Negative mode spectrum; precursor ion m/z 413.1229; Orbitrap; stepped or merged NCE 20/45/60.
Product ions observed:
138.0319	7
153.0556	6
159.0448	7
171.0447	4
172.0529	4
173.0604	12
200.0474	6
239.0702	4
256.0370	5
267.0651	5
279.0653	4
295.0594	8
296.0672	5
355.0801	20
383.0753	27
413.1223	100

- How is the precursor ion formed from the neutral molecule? [M-H]-
- Major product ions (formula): 383.0753 C20H15O8-, 355.0801 C19H15O7-, 295.0594 C17H11O5-, 200.0474 C12H8O3-, 173.0604 C11H9O2-, 159.0448 C10H7O2-, 153.0556 C8H9O3-, 138.0319 C7H6O3-
- What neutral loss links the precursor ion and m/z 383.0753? C2H6
- what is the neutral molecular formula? C22H22O8
- Which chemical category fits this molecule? Lignan lactones
- What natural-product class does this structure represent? Shikimates and Phenylpropanoids; Lignans
- List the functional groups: lactone, phenol, methoxy, benzene ring
- What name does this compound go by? beta-Peltatin
- What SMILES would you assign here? COc1cc(C2c3cc4c(c(O)c3CC3COC(=O)C32)OCO4)cc(OC)c1OC
- Anyone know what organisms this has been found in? Podophyllum peltatum, Sinopodophyllum hexandrum, Linum flavum, among others
